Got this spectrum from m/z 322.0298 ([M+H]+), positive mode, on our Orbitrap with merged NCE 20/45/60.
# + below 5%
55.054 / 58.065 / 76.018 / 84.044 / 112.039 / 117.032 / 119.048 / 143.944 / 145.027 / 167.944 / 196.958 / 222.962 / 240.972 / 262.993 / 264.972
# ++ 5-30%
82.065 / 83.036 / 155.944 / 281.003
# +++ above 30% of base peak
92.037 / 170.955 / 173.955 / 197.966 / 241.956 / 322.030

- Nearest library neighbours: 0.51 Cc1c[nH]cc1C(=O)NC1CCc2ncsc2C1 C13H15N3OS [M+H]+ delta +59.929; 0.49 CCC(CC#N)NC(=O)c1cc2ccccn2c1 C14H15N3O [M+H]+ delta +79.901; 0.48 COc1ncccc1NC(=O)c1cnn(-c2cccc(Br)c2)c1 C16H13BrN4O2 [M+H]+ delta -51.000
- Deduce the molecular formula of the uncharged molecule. C12H12BrN5O
- Top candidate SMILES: CCC(CC#N)NC(=O)c1nnc2ccc(Br)cn12
